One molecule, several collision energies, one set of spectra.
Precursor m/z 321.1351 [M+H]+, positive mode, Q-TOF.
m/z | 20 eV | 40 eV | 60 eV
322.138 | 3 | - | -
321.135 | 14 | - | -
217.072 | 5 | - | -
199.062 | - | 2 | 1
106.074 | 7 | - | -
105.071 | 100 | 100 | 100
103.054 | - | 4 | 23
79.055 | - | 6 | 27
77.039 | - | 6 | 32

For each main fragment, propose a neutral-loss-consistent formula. 105.071 C8H9+, 103.054 C8H7+, 79.055 C6H7+, 77.039 C6H5+. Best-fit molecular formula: C18H16N4O2. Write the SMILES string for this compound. Cc1ccc(Cn2cccc(NC(=O)c3cnccn3)c2=O)cc1. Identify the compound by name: N-{1-[(4-methylphenyl)methyl]-2-oxo-1,2-dihydropyridin-3-yl}pyrazine-2-carboxamide.
